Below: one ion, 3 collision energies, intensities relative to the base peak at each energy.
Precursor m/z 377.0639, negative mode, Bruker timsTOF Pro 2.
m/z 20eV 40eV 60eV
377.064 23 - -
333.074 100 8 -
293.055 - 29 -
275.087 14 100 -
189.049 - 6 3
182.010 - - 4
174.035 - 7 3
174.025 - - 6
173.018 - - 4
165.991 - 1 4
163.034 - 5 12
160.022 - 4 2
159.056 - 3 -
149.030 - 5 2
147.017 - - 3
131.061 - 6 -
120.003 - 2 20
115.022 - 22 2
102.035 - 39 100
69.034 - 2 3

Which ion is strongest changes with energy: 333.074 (C16H17N2O2S2-) at the low end, 102.035 (C7H4N-) at the high end.
ADDUCT: [M-H]-
FRAGMENTS: 333.074 C16H17N2O2S2-; 275.087 C14H15N2O2S-; 115.022 C5H7OS-; 102.035 C7H4N-
FORMULA: C17H18N2O4S2
SMILES: O=C(O)c1csc(-c2cccc(CNC(=O)C3(O)CCSCC3)c2)n1
